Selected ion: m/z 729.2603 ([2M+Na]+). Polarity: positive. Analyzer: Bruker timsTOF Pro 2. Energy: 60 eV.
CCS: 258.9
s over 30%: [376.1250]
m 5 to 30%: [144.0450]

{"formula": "C17H18F3N3O2", "smiles": "c1c(C(=O)NC2CCC(C(F)(F)F)N(C(C)=O)C2)ccc2[nH]ccc12", "name": "N-[1-acetyl-6-(trifluoromethyl)piperidin-3-yl]-1H-indole-5-carboxamide"}
